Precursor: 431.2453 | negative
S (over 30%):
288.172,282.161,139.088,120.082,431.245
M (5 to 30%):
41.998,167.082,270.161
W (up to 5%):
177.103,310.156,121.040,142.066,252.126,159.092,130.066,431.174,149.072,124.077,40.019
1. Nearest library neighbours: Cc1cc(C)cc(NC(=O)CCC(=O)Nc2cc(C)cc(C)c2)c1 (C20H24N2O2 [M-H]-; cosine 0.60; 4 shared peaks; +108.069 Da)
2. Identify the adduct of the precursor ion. [M-H]-
3. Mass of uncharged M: 432.2525
4. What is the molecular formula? C26H32N4O2
5. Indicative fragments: 41.998 = cyanate
6. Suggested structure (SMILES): Cc1cc(C)cc(NC(=O)CN2CCC(C(=O)NCCc3c[nH]c4ccccc34)CC2)c1
7. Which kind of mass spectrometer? Orbitrap ID-X, MSn scans merged into one pseudo-MS2
8. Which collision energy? NCE 20/40/45/60 merged
